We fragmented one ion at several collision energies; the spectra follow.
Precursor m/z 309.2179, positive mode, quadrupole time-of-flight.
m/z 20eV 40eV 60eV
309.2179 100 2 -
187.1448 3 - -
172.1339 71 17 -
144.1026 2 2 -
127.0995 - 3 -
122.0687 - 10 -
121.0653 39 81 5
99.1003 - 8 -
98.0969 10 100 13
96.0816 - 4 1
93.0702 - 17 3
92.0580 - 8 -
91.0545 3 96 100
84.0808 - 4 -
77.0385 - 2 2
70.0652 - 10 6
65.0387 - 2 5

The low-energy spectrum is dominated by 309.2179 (C17H29N2O3+), the high-energy spectrum by 91.0545 (C7H7+).
{"adduct": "[M+H]+", "fragments": "172.1339 C9H18NO2+, 121.0653 C8H9O+, 98.0969 C6H12N+, 93.0702 C7H9+, 91.0545 C7H7+, 70.0652 C4H8N+", "formula": "C17H28N2O3", "smiles": "COCC(O)CN1CCC(NCc2ccccc2OC)CC1", "name": "1-methoxy-3-(4-{[(2-methoxyphenyl)methyl]amino}piperidin-1-yl)propan-2-ol"}
